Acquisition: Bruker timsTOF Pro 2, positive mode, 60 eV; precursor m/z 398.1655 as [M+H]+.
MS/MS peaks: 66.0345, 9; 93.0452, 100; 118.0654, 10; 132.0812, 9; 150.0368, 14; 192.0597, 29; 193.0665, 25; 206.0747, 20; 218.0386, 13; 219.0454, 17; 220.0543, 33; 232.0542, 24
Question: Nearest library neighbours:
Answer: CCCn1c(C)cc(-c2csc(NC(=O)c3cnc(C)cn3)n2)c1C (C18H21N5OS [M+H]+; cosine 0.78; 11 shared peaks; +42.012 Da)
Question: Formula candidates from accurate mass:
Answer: C15H27NO11 (-0.5 ppm), C20H23N5O2S (+2.5 ppm), C27H24ClN (-3.8 ppm), C13H23F3N7O2P (-5.2 ppm), C10H24F4N7O3P (-8.1 ppm); 106 CHNOPSFCl formulas within 10 ppm
Question: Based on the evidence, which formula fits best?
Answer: C20H23N5O2S
Question: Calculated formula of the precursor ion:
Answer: C20H24N5O2S+
Question: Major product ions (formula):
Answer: 232.0542 C11H10N3OS+; 220.0543 C10H10N3OS+; 206.0747 C10H12N3S+; 192.0597 C9H10N3S+; 93.0452 C5H5N2+
Question: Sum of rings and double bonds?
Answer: 12
Question: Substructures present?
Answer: amide, thiazole
Question: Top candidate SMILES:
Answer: Cc1cnc(C(=O)Nc2nc(-c3cc(C)n(CC4CCCO4)c3C)cs2)cn1
